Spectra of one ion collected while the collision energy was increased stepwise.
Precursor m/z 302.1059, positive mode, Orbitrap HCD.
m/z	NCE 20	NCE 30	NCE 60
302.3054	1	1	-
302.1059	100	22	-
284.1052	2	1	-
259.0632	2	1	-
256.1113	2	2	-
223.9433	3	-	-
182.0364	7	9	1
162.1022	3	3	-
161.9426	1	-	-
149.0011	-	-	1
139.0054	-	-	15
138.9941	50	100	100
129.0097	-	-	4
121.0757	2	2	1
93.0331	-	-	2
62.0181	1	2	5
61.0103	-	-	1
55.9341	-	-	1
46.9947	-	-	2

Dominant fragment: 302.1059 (C16H17ClN3O+) at low energy, 138.9941 (C7H4ClO+) at high energy.
1. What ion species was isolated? [M+H]+
2. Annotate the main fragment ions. 138.9941 C7H4ClO+
3. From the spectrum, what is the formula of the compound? C16H16ClN3O
4. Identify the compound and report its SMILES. O=C(c1ccccc1Cl)N1CCN(c2ccccn2)CC1
